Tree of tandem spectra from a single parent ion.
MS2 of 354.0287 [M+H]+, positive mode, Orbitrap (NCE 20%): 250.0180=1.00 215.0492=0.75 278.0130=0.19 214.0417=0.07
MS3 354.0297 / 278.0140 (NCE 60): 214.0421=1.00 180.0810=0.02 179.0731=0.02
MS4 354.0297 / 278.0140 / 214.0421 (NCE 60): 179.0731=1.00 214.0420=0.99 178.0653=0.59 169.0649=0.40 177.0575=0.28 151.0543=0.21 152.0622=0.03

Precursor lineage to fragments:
C16H14Cl2NO4+, minus C2H4O3 gives C14H10Cl2NO+, minus CHClO gives C13H9ClN+
Formula	C16H13Cl2NO4
Class	Benzenoids > Benzene and substituted derivatives > Halobenzenes
Smiles	O=C(O)COC(=O)Cc1ccccc1Nc1c(Cl)cccc1Cl
Name	Aceclofenac
